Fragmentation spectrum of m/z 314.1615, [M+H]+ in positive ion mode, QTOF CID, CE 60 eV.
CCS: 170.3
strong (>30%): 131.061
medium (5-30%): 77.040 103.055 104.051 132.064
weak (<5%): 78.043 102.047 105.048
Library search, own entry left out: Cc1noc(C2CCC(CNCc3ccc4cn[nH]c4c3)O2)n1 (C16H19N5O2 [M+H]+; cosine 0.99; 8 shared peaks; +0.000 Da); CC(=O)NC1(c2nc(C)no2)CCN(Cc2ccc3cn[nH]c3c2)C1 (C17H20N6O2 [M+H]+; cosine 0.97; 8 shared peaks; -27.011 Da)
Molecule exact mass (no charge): 313.1539
Which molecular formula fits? C16H19N5O2
Which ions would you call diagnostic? 77.040 = phenyl
Please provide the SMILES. Cc1noc(C2CCC(CNCc3cccc4cn[nH]c34)O2)n1
